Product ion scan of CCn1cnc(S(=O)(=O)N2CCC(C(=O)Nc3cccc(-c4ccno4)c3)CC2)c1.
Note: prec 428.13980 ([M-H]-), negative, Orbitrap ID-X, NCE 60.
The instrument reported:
strong (>30%): 146.00216 159.05552 174.03329
medium (5-30%): 63.96185 65.99791 77.96490 92.04993 95.06082 117.04516 159.02250
weak (<5%): 67.02954 118.02918 158.04764 185.03465
